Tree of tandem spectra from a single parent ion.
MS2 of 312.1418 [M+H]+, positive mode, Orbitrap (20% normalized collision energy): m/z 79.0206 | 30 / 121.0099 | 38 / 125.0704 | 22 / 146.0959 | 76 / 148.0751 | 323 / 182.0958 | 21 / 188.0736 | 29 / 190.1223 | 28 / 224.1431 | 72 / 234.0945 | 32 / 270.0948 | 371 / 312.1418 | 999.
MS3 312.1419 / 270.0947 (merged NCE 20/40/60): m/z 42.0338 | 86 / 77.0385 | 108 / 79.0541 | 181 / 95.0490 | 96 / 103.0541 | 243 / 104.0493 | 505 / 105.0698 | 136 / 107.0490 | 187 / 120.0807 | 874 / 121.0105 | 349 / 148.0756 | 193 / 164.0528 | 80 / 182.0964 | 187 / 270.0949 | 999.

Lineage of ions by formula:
C19H22NOS+, minus C3H6 gives C16H16NOS+
- Which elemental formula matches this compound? C19H21NOS
- Proposed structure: c1ccccc1C1SC(C)C(=O)N1c1ccc(C(C)C)cc1
- Exam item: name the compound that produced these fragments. 3-(4-isopropylphenyl)-5-methyl-2-phenyl-1,3-thiazolidin-4-one
